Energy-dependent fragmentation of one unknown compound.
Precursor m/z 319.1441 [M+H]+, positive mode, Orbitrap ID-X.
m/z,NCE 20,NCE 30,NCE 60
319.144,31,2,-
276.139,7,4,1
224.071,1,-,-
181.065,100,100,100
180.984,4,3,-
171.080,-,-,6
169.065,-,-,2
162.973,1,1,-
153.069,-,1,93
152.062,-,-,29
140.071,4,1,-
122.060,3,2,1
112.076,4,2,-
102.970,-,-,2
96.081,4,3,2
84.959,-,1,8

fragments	181.065 C13H9O+; 153.069 C12H9+; 152.062 C12H8+
formula	C20H18N2O2
smiles	O=C(Nc1onc2c1CCCC2)c1ccc(-c2ccccc2)cc1
